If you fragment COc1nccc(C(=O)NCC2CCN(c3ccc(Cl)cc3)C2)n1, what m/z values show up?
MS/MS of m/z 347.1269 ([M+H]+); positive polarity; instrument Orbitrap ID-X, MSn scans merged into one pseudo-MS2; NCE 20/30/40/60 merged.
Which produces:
mz = [42.034, 55.054, 56.049, 75.023, 83.060, 109.039, 129.010, 138.010, 139.006, 139.050, 140.026, 156.081, 157.088, 158.096, 177.034, 180.057, 192.057, 194.073, 347.127];
rel_int = [69, 93, 53, 56, 127, 164, 90, 101, 92, 339, 278, 221, 53, 55, 61, 120, 999, 250, 335];
